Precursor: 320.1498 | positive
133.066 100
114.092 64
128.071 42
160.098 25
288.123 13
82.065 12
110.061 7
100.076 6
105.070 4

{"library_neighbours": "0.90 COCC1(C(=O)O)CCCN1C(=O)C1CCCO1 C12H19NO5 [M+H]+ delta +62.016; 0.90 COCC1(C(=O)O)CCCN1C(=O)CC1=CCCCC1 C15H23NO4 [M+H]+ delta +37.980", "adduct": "[M+H]+", "formula": "C17H21NO5", "precursor_ion": "C17H22NO5+", "neutral_losses": "CH4O (methanol) to 288.123", "groups": "carboxylic acid, amide, methoxy, benzene ring, pyrrolidine", "smiles": "COCC1(C(=O)O)CCCN1C(=O)Cc1ccc2c(c1)CCO2", "name": "1-[2-(2,3-dihydro-1-benzofuran-5-yl)acetyl]-2-(methoxymethyl)pyrrolidine-2-carboxylic acid", "instrument": "Bruker timsTOF Pro 2", "collision_energy": "40 eV", "ccs": "173.4"}
